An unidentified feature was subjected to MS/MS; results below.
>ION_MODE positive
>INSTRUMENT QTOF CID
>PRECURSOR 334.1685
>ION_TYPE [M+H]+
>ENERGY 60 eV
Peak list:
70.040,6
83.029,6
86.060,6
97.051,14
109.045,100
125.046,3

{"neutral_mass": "333.1601", "precursor_ion": "C16H21FN5O2+", "fragments": "109.045 C7H6F+; 97.051 C3H5N4+; 86.060 C4H8NO+; 70.040 C2H4N3+", "diagnostic_ions": "109.045 = fluorobenzyl", "formula": "C16H20FN5O2", "rdbe": "9", "groups": "amide, benzene ring, aryl fluoride", "smiles": "CCC(C(=O)Nc1ncn(CC(=O)N(C)C)n1)c1ccc(F)cc1"}
